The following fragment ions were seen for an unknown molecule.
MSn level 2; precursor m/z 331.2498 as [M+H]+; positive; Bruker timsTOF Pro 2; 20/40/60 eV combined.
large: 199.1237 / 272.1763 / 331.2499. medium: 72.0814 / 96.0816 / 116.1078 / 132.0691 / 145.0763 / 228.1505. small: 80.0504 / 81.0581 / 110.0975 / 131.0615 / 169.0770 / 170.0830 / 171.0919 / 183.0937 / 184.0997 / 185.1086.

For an [M+H]+ ion, the uncharged species has mass 331.2498 - 1.0073 = 330.2425 Da.
10 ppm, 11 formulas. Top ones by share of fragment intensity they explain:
C19H30N4O +1.7 ppm, 98%
C9H28F2N10O +2.9 ppm, 75%
C17H35N2O2P -3.3 ppm, 58%
C18H35ClN2O -3.8 ppm, 56%
C12H27FN10 +6.4 ppm, 77%
For C19H30N4O, m/z 116.1078 corresponds to C6H14NO+; C12H27FN10 offers no such fragment.
Preferred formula C19H30N4O -- +1.7 ppm, RDBE 7, strongest fragment support.
Proposed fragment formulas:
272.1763 C16H22N3O+, loss of C3H9N
228.1505 C14H18N3+, loss of C5H13NO
199.1237 C13H15N2+, loss of C6H16N2O
185.1086 C12H13N2+, loss of C7H18N2O
145.0763 C9H9N2+, loss of C10H22N2O
132.0691 C8H8N2+, loss of C11H23N2O
116.1078 C6H14NO+, loss of C13H17N3
96.0816 C6H10N+, loss of C13H21N3O
72.0814 C4H10N+, loss of C15H21N3O
Identity: 1-{4-[(1H-1,3-benzodiazol-2-yl)methyl]piperidin-1-yl}-3-[ethyl(methyl)amino]propan-2-ol, C19H30N4O, structure C1(Cc2nc3ccccc3[nH]2)CCN(CC(O)CN(C)CC)CC1.
